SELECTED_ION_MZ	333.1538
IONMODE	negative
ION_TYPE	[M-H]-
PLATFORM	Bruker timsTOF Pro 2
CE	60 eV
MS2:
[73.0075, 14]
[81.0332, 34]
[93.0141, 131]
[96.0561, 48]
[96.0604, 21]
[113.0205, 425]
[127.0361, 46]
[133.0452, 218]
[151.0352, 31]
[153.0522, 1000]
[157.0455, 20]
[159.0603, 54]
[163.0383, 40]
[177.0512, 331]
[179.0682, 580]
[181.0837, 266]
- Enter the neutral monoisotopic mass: 334.1605
- Precursor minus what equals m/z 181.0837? C6H8N4O
- Molecular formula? C17H20F2N4O
- Top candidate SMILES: CCc1nc(CNC(=O)C2(c3cc(F)cc(F)c3)CCCC2)n[nH]1
- Identity: 1-(3,5-difluorophenyl)-N-[(5-ethyl-1H-1,2,4-triazol-3-yl)methyl]cyclopentane-1-carboxamide
